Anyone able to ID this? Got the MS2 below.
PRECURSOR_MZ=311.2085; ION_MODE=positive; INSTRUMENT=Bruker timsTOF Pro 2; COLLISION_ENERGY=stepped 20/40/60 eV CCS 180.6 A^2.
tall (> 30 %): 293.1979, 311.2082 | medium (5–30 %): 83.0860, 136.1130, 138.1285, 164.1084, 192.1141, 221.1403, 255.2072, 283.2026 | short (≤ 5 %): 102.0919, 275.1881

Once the [M+H]+ adduct is accounted for, M = 311.2085 - 1.0073 = 310.2012 Da.
The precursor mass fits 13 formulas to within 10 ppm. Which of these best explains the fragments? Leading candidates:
C15H26N4O3 +2.4 ppm, 97%
C13H31N2O4P -3.0 ppm, 75%
C10H27ClN8O +5.1 ppm, 67%
C9H27N8O2P +5.7 ppm, 96%
Going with C15H26N4O3 here - most fragments fit it, +2.4 ppm off, RDBE 5.
Peak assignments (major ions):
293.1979 C15H25N4O2+, loss of water (H2O)
275.1881 C15H23N4O+, loss of two waters (H4O2)
221.1403 C11H17N4O+, loss of C4H10O2
192.1141 C10H14N3O+, loss of C5H13NO2
102.0919 C5H12NO+, loss of C10H15N3O2
83.0860 C6H11+, loss of C9H16N4O3
Structural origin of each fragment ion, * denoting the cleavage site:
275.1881 *CC(C)(C*)CNC(=O)c1nnn(CC2CCCC2)c1C
221.1403 *CNC(=O)c1nnn(CC2CCCC2)c1C
192.1141 *C(=O)c1nnn(CC2CCCC2)c1C
83.0860 *CC1CCCC1
Compound: Cc1c(C(=O)NCC(C)(CO)CO)nnn1CC1CCCC1; Formula: C15H26N4O3
